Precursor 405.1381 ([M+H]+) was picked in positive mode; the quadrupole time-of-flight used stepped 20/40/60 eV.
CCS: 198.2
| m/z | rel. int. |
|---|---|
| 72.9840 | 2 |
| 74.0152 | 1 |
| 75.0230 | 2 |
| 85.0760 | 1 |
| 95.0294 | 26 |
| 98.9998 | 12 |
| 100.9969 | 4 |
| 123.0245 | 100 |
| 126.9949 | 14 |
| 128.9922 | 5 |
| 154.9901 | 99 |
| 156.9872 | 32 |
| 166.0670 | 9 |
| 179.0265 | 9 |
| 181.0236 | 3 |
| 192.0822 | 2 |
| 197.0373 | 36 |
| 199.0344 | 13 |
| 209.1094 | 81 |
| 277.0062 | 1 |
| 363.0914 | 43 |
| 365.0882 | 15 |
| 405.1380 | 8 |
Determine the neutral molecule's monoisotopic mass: 404.1303. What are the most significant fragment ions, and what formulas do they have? 363.0914 C18H17ClFN2O3+, 166.0670 C9H9FNO+, 126.9949 C6H4ClO+, 123.0245 C7H4FO+, 98.9998 C5H4Cl+, 95.0294 C6H4F+. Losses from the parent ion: C3H6 (propene) to 363.0914. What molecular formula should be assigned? C21H22ClFN2O3. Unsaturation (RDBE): 11. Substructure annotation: amide, benzene ring, piperazine, aryl fluoride, aryl chloride. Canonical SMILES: C(=O)(c1cc(Cl)ccc1OC(C)C)N1CCN(C(=O)c2cccc(F)c2)CC1.
